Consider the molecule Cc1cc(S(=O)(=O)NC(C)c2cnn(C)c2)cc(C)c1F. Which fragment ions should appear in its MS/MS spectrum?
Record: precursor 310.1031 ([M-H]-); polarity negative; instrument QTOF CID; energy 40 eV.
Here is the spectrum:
Mass | 202.035 | 187.024 | 138.073 | 123.062 | 228.050 | 79.981 | 81.046
Relative intensity | 100 | 22 | 22 | 12 | 7 | 4 | 2
annotation | C8H9FNO2S- | C8H8FO2S- | - | C8H8F- | C10H11FNO2S- | H2NO2S- | C4H5N2-
CCS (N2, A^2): 171.6
